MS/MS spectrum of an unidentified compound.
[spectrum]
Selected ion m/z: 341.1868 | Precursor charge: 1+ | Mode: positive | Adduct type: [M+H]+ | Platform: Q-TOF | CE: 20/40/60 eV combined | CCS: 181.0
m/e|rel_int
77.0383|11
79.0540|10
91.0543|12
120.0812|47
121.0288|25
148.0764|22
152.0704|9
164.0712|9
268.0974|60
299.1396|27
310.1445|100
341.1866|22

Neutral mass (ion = [M+H]+): 341.1868 - 1.0073 = 340.1795 Da.
Entry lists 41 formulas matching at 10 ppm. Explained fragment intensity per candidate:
C13H24N8OS +0.4 ppm, 100%
C20H24N2O3 +2.4 ppm, 100%
C15H25ClN6O +5.0 ppm, 100%
C14H25N6O2P +5.5 ppm, 100%
Equal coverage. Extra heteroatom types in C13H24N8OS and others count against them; C20H24N2O3 stands (+2.4 ppm, RDBE 10).
Explained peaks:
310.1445 C19H20NO3+, loss of methylamine (CH5N)
299.1396 C17H19N2O3+, loss of propene (C3H6)
268.0974 C16H14NO3+, loss of C4H11N
121.0288 C7H5O2+, loss of C13H20N2O
120.0812 C8H10N+, loss of C12H15NO3
These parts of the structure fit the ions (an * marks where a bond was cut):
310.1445 *C(=O)c1cccc(OCC(=O)N(c2ccccc2C)C(C)C)c1
299.1396 *N(C(=O)COc1cccc(C(=O)NC)c1)c1ccccc1C
268.0974 *C(=O)c1cccc(OCC(=O)N(*)c2ccccc2C)c1
121.0288 *Oc1cccc(C(*)=O)c1
The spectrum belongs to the C20H24N2O3 compound c1(OCC(=O)N(c2ccccc2C)C(C)C)cccc(C(=O)NC)c1.
